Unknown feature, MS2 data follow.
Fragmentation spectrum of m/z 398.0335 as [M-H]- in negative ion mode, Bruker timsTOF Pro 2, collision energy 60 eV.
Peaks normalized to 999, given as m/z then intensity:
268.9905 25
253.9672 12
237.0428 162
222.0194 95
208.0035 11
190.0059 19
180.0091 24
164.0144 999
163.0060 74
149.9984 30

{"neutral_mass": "399.0404", "formula": "C14H14ClN5O5S", "smiles": "c1(Cl)c(C(=O)OCC)n(C)c2cc(S(=O)(=O)Nc3noc(C)n3)cnc12"}
